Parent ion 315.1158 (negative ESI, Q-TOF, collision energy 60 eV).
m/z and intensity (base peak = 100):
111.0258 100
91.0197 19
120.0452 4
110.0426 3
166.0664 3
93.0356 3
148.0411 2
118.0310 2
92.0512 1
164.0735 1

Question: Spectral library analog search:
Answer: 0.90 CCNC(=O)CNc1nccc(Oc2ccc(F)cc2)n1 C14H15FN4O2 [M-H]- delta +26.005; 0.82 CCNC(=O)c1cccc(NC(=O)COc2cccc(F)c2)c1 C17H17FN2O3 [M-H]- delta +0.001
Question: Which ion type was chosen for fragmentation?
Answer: [M-H]-
Question: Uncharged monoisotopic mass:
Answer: 316.1223
Question: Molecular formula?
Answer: C17H17FN2O3
Question: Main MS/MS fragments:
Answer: 120.0452 C7H6NO-; 111.0258 C6H4FO-
Question: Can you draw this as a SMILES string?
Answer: CCNC(=O)c1cccc(NC(=O)COc2ccccc2F)c1
Question: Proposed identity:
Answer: N-ethyl-3-[2-(2-fluorophenoxy)acetamido]benzamide
